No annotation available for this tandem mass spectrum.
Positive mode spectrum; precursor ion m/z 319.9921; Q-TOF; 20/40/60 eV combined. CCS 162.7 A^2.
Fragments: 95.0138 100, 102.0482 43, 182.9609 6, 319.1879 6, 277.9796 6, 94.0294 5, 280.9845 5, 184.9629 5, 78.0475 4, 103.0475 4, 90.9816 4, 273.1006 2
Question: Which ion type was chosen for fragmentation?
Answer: [M+H-H2O]+
Question: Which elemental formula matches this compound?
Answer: C14H12BrNO4
Question: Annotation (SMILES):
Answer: O=C(O)CC(NC(=O)c1ccco1)c1ccc(Br)cc1
